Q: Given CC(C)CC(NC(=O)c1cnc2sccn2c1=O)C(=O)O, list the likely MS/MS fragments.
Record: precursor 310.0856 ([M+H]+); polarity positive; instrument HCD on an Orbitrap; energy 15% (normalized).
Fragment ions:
{"mz": [264.0799,197.0013,178.9909,310.0855,292.0750,86.0962], "y": [100.0,36.0,30.1,15.0,7.1,5.0], "assignment": ["C12H14N3O2S+","","C7H3N2O2S+","C13H16N3O4S+","C13H14N3O3S+","C5H12N+"]}
